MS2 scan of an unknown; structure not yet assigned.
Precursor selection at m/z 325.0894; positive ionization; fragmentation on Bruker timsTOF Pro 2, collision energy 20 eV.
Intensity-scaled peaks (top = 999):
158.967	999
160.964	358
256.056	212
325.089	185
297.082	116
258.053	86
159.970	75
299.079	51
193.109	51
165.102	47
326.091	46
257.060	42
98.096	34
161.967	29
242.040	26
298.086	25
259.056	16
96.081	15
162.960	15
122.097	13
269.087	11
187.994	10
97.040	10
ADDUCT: [M+H]+
FORMULA: C14H17ClN4OS
SMILES: s1cc(C)c(Cl)c1C(=O)N1CCC(Cn2ccnn2)CC1
